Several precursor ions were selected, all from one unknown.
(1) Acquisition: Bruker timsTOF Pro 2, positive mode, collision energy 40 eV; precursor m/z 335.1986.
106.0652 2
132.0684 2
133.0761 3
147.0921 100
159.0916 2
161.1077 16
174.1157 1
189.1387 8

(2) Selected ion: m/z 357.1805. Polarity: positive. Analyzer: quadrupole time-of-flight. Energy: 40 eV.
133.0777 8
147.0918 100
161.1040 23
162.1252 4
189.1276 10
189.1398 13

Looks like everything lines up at 334.1913 from 335.1986 as [M+H]+, 334.1913 from 357.1805 as [M+Na]+ neutral.
Formula	C19H22N6
Fragments	from the [M+H]+ precursor, 189.1387 C12H17N2+; 161.1077 C10H13N2+; 147.0921 C9H11N2+
Smiles	CC1CCN(C)c2ccccc2N1Cc1nnnn1-c1ccccc1
Name	2,5-dimethyl-1-[(1-phenyl-1H-1,2,3,4-tetrazol-5-yl)methyl]-2,3,4,5-tetrahydro-1H-1,5-benzodiazepine
